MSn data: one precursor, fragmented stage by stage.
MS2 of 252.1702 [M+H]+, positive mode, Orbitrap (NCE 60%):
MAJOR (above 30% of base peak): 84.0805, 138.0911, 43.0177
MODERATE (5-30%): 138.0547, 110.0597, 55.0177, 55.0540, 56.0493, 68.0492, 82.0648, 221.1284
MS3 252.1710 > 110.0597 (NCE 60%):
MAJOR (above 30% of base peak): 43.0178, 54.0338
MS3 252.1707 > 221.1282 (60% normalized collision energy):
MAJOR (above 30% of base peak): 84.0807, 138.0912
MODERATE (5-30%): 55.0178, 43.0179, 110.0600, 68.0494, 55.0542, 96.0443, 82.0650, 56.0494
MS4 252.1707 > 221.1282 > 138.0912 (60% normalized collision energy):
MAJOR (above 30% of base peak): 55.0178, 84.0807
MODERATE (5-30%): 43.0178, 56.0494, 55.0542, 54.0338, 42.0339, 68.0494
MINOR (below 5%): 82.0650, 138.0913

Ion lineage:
C13H22N3O2+ -(C7H14N2O)-> C6H8NO+
C13H22N3O2+ -(CH5N)-> C12H17N2O2+ -(C4H5NO)-> C8H12NO+
1. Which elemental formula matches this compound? C13H21N3O2
2. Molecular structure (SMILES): C(NC)C1CCCN1C(=O)CCc1cc(C)on1
